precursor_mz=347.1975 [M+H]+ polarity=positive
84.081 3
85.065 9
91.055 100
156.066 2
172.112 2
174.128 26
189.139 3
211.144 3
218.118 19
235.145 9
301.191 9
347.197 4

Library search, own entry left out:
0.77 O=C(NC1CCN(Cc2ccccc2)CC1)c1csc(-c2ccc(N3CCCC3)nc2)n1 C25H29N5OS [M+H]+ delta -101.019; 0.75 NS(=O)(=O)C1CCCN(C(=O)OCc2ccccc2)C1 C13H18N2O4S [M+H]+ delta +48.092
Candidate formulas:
C19H26N2O4 (+2.8 ppm), C13H27N6O3P (+5.8 ppm), C19H29ClF2O (+7.9 ppm), C15H28FN4O2P (-9.1 ppm); 39 CHNOPSFCl formulas within 10 ppm
Provide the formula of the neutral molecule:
C19H26N2O4
Annotate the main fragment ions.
301.191 C18H25N2O2+, 235.145 C13H19N2O2+, 218.118 C13H16NO2+, 174.128 C12H16N+, 91.055 C7H7+
Anything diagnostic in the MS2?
91.055 = benzyl/tropylium, 84.081 = tetrahydropyridinium (piperidine type)
Propose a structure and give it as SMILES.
O=C(NC1(C(=O)O)CCCN(Cc2ccccc2)C1)C1CCCCO1
Instrument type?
Bruker timsTOF Pro 2
CE:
40 eV
CCS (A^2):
186.0
